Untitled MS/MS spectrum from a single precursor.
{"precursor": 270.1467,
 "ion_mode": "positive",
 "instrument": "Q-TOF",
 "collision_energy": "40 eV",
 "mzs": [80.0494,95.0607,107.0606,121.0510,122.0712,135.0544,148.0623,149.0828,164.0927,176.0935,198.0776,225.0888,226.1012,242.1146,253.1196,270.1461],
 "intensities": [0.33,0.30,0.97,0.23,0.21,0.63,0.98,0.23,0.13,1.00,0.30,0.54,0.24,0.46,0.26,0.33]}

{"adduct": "[M+H]+", "formula": "C13H15N7", "smiles": "c12ncn(CC)c1ncnc2NCc1ncc(C)cn1"}
